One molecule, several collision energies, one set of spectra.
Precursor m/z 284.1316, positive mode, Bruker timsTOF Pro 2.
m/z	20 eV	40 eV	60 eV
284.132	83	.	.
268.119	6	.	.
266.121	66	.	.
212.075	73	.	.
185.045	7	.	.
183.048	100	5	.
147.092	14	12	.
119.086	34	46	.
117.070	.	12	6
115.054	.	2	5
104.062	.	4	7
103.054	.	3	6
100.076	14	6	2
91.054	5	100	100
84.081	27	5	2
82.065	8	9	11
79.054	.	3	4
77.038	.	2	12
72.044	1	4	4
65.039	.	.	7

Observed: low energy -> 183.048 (C9H11O2S+) base peak; high energy -> 91.054 (C7H7+) base peak.
1. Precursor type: [M+H]+
2. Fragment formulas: 266.121 C14H20NO2S+, 212.075 C10H14NO2S+, 183.048 C9H11O2S+, 119.086 C9H11+, 117.070 C9H9+, 100.076 C5H10NO+, 91.054 C7H7+, 84.081 C5H10N+
3. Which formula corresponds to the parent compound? C14H21NO3S
4. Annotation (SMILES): CCCc1ccc(S(=O)(=O)N2CCC(O)CC2)cc1
